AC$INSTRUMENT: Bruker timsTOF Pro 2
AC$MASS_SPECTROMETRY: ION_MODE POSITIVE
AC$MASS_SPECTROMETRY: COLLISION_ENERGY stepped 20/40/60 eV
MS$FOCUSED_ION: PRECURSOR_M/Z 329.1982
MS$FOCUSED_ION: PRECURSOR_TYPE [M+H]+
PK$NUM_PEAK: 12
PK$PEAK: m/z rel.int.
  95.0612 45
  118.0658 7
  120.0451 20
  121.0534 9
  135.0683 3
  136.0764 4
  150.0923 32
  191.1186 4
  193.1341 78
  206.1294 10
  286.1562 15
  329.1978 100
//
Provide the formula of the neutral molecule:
C18H24N4O2
The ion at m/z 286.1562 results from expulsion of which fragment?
C2H5N
What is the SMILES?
COc1ccccc1N1CCN(C(=O)CCc2cnn(C)c2)CC1
Any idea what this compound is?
1-[4-(2-methoxyphenyl)piperazin-1-yl]-3-(1-methyl-1H-pyrazol-4-yl)propan-1-one
